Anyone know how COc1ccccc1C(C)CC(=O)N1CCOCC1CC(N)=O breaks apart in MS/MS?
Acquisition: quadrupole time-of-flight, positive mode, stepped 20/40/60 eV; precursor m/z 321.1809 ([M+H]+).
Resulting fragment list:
w, ≤ 5 %: 145.100	177.091
m, 5–30 %: 77.038	79.054	103.054	105.070	120.057	145.097	262.141	304.154
s, > 30 %: 86.060	135.081
CCS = 169.0
